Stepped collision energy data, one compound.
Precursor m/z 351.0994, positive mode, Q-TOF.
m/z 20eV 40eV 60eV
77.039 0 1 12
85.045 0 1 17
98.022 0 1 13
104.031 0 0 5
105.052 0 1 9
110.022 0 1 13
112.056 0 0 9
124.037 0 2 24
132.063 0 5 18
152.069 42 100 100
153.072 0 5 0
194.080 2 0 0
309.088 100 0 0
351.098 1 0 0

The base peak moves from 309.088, C12H16F3N2O2S+, at the lowest energy to 152.069, C6H9F3N+, at the highest.
How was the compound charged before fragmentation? [M+H]+. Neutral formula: C14H17F3N2O3S. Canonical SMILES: CC(=O)N1CC(NS(=O)(=O)c2ccccc2)CCC1C(F)(F)F.
